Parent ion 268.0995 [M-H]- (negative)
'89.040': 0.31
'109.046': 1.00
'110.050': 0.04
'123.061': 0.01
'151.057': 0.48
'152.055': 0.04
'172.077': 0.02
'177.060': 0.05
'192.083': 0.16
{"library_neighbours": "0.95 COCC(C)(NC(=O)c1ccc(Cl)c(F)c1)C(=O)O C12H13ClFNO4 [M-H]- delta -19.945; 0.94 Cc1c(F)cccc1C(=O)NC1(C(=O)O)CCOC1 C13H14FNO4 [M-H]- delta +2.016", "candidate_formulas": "C13H16FNO4 (+1.6 ppm), C14H12FN5 (-3.3 ppm), C11H16ClN5O (+9.1 ppm); 19 CHNOPSFCl formulas within 10 ppm", "formula": "C13H16FNO4", "precursor_ion": "C13H15FNO4-", "smiles": "COCC(C)(NC(=O)c1cc(C)cc(F)c1)C(=O)O", "instrument": "Bruker timsTOF Pro 2", "collision_energy": "40 eV", "ccs": "164.7"}
